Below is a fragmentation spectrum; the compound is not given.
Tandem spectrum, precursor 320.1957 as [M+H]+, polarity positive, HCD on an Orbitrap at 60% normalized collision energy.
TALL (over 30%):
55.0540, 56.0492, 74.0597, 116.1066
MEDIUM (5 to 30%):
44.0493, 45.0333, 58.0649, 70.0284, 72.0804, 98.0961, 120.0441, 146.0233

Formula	C17H25N3O3
Smiles	CCCNC(=O)c1cccc(NC(=O)N2CCOCC(C)C2)c1
